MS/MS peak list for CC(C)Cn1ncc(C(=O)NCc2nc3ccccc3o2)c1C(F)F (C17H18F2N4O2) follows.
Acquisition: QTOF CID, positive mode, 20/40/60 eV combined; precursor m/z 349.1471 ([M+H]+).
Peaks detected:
mz: 349.148, int: 11 = C17H19F2N4O2+
mz: 329.142, int: 8 = C17H18FN4O2+
mz: 201.085, int: 73 = C9H11F2N2O+
mz: 145.022, int: 100 = C5H3F2N2O+
mz: 132.045, int: 16
mz: 125.015, int: 9
mz: 98.004, int: 3
